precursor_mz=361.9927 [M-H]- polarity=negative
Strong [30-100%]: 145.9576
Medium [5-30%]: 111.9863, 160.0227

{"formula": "C16H11Cl2N3OS", "rdbe": "12", "smiles": "c1(Cl)cncc(Cl)c1C(=O)NCc1cnc(-c2ccccc2)s1", "instrument": "Bruker timsTOF Pro 2", "collision_energy": "40 eV", "ccs": "183.3"}
